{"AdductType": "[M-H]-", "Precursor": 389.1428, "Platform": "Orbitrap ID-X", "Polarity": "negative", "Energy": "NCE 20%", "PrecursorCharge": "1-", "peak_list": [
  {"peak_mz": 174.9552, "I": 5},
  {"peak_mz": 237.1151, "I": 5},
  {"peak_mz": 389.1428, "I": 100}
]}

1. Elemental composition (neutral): C19H20F2N4O3
2. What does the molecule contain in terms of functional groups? amide, benzene ring, pyrrolidine, pyrimidine, aryl fluoride
3. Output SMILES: O(CC(=O)N1CC2CN(c3nc(C)c(F)c(=O)[nH]3)CC2C1)c1ccccc1F
